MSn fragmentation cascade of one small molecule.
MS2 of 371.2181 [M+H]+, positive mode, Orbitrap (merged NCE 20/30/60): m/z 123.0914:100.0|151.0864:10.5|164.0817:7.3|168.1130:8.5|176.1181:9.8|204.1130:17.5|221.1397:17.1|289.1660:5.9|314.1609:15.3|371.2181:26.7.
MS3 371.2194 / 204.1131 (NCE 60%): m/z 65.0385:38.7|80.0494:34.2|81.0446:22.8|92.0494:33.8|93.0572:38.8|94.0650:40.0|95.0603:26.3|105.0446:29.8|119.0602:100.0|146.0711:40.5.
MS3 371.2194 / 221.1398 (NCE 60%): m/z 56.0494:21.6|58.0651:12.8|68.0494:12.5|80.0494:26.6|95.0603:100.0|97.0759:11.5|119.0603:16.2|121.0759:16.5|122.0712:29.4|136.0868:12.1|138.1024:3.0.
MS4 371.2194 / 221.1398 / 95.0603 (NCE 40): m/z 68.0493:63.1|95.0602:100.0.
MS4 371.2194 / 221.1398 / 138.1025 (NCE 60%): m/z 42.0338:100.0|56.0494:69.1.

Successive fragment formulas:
C19H27N6O2+, minus C8H13N3O gives C11H14N3O+
C19H27N6O2+, minus C8H10N2O gives C11H17N4O+, minus C6H10N2O gives C5H7N2+
C19H27N6O2+, minus C8H10N2O gives C11H17N4O+, minus C4H5NO gives C7H12N3+
{"formula": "C19H26N6O2", "smiles": "Cc1nn(C)c(C)c1CC(=O)NC1CC(=O)N(C2CC2)C1c1ccnn1C"}
